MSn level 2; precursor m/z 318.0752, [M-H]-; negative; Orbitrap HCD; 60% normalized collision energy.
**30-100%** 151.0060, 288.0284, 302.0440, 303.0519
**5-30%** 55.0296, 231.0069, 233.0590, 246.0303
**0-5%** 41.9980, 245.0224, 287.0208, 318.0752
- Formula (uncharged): C14H14ClN5O2
- What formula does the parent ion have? C14H13ClN5O2-
- Which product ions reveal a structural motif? 41.9980 = cyanate
- Degrees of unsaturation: 10
- Proposed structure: Clc1cccc(Nc2nc3c(c(=O)n(C)c(=O)n3C)n2C)c1
- What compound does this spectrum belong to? 8-(3-chloroanilino)-1,3,7-trimethyl-3,7-dihydro-1H-purine-2,6-dione
